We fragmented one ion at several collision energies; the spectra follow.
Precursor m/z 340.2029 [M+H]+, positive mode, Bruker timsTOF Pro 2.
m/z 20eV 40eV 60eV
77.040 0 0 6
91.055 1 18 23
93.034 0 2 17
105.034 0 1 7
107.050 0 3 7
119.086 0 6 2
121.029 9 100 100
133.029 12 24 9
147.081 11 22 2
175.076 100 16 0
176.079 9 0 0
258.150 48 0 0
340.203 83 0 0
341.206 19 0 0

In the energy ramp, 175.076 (C11H11O2+) starts as the base peak and 121.029 (C7H5O2+) ends as it.
{"fragments": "258.150 C16H20NO2+, 175.076 C11H11O2+, 147.081 C10H11O+, 133.029 C8H5O2+, 121.029 C7H5O2+, 93.034 C6H5O+, 91.055 C7H7+", "formula": "C20H25N3O2", "smiles": "Cc1nccn1C1CCCN(C(=O)c2ccccc2OCC2CC2)C1"}
